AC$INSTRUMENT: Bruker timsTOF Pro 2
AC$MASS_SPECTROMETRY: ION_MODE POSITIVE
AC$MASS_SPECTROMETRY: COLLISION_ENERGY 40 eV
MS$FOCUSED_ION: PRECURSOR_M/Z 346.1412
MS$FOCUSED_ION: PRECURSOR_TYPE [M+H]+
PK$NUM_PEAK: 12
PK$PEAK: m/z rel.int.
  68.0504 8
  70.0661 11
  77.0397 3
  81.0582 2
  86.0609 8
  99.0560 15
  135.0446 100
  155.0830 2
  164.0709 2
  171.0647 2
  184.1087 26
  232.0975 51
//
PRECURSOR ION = C17H20N3O5+
FORMULA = C17H19N3O5
RDBE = 10
SMILES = n1cc(OC2CN(C(=O)Cc3ccc4c(c3)OCO4)CC2O)cn1C
